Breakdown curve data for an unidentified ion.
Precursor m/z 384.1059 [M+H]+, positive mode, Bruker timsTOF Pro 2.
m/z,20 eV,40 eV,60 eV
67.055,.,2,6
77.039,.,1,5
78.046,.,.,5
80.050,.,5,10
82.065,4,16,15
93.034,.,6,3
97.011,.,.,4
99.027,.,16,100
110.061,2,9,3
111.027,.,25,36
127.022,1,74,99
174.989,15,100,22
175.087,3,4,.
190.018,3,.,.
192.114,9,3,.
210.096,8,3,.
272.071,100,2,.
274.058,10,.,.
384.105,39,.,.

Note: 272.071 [C10H14N3O4S+] is the top peak at low CE, replaced by 99.027 [C5H7S+] once the energy is high.
Fragments	272.071 C10H14N3O4S+, 174.989 C6H7O2S2+, 111.027 C6H7S+, 99.027 C5H7S+, 82.065 C5H8N+
Formula	C16H21N3O4S2
Smiles	C1CC(c2nc(C3CC3)no2)OC1CNS(=O)(=O)c1cc(C)c(C)s1
